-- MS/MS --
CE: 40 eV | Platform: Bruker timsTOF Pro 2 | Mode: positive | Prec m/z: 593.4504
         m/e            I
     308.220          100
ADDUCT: [2M+Na]+
FORMULA: C16H31NO3
FRAGMENTS: 308.220 C16H31NNaO3+
RDBE: 2
